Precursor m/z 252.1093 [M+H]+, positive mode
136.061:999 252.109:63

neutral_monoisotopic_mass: 251.1018. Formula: C10H13N5O3. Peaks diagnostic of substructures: 136.061 = protonated adenine. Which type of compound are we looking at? Purine 3-deoxyribonucleosides. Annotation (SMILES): Nc1ncnc2c1ncn2C1OC(CO)CC1O. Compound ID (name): Cordycepin. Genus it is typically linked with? Cordyceps. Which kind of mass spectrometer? Orbitrap ID-X. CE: NCE 15.
